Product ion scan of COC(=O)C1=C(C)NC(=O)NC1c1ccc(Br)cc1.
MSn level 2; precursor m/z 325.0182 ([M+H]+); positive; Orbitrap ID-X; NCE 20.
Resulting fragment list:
183.9747 ... 6 | 208.9598 ... 16 | 209.9547 ... 11 [C8H5BrNO+] | 221.9912 ... 14 [C10H9BrN+] | 249.9863 ... 100 [C11H9BrNO+] | 268.9255 ... 6 | 275.9664 ... 8 [C12H7BrNO2+] | 282.0128 ... 79 [C12H13BrNO2+] | 292.9915 ... 7 [C12H10BrN2O2+] | 325.0183 ... 72 [C13H14BrN2O3+]
